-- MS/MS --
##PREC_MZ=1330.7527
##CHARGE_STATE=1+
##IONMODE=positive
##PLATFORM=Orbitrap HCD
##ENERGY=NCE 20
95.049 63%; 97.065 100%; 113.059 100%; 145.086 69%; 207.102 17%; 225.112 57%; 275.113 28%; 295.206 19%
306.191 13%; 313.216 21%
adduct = [M+NH4]+
formula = C67H108O25
class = Lipids and lipid-like molecules > Steroids and steroid derivatives > Steroidal glycosides
smiles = CC=C(C)C(=O)OC1CC2C(CC=C3CC(OC4CC(OC)C(OC5CC(OC)C(OC6CC(OC)C(OC7CC(OC)C(OC8CC(OC)C(OC9OC(CO)C(O)C(O)C9O)C(C)O8)C(C)O7)C(C)O6)C(C)O5)C(C)O4)CCC32C)C2(O)CCC(C(C)=O)C12C
